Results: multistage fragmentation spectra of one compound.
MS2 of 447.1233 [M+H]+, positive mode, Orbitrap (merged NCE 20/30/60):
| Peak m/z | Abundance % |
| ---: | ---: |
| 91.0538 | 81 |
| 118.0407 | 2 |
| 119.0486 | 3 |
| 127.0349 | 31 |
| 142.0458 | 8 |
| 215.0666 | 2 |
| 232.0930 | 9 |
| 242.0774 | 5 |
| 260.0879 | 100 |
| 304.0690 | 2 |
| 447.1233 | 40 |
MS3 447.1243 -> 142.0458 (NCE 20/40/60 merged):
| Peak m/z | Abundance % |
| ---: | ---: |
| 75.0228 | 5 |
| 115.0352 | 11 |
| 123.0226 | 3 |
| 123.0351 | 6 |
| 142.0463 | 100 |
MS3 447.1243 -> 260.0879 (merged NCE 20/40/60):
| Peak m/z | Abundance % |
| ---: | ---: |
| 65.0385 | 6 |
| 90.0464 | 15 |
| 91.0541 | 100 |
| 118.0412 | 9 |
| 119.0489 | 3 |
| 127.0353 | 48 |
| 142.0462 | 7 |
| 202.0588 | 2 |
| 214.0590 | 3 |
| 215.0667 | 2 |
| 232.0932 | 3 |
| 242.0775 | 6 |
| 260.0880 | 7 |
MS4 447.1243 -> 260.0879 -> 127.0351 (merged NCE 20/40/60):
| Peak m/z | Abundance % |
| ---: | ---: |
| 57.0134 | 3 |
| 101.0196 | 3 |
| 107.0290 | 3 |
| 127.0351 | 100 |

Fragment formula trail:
C22H16F5N4O+ -(C15H10F3N3O)-> C7H6F2N+
C22H16F5N4O+ -(C7H4F3N3)-> C15H12F2NO+ -(C8H7NO)-> C7H5F2+
Formula	C22H15F5N4O
Name	N-[(2,4-DIFLUOROPHENYL)METHYL]-4-{[2-(TRIFLUOROMETHYL)-3H-IMIDAZO[4,5-B]PYRIDIN-3-YL]METHYL}BENZAMIDE
Smiles	O=C(NCc1ccc(F)cc1F)c1ccc(Cn2c(C(F)(F)F)nc3cccnc32)cc1
